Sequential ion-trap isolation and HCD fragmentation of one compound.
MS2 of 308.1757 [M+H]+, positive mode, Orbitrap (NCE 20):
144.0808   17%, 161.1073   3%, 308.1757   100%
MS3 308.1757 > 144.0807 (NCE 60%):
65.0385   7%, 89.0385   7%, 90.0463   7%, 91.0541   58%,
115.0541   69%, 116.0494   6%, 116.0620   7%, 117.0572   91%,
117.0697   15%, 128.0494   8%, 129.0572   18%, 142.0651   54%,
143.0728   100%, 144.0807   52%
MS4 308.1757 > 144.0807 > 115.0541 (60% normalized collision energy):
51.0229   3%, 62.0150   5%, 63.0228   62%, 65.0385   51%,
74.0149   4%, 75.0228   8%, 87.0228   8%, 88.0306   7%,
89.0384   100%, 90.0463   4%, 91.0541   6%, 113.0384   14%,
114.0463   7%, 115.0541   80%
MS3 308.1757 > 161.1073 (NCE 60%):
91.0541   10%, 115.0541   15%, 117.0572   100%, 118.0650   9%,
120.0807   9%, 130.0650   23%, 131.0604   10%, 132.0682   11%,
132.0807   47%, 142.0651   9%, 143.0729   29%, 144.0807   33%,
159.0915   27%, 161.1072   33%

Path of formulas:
C19H22N3O+ -(C9H12N2O)-> C10H10N+ -(CH3N)-> C9H7+
C19H22N3O+ -(C9H9NO)-> C10H13N2+
1. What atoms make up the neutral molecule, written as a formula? C19H21N3O
2. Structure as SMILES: CC(NC(=O)N1CCC2Cc3ncccc3C21)c1ccccc1
